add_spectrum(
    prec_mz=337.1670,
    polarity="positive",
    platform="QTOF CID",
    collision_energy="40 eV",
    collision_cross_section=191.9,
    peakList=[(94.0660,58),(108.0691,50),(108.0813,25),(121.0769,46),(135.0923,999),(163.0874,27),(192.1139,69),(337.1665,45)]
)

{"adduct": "[M+H]+", "neutral_mass": "336.1586", "precursor_ion": "C19H21N4O2+", "fragments": "192.1139 C10H14N3O+; 135.0923 C8H11N2+; 94.0660 C6H8N+", "formula": "C19H20N4O2", "rdbe": "12", "groups": "amide, nitrile, benzene ring, pyrazole", "smiles": "Cn1cc2c(n1)CCCC2C(=O)N1CC(Oc2ccc(C#N)cc2)C1"}
